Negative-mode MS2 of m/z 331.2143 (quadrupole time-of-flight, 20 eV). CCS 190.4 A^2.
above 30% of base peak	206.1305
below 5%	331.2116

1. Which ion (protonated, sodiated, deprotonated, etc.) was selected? [M-H]-
2. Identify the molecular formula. C18H28N4O2
3. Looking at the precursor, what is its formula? C18H27N4O2-
4. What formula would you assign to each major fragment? 206.1305 C11H16N3O-
5. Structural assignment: CC(N)c1ccc(C(=O)NCCNC(=O)NC2CCCCC2)cc1
